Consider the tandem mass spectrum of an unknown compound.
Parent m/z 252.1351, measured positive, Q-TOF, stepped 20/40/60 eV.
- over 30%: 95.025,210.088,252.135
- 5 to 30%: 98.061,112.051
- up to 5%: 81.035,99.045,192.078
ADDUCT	[M+H]+
FORMULA	C12H17N3O3
SMILES	CCCn1nccc1C(=O)NC1CC(C(=O)O)C1
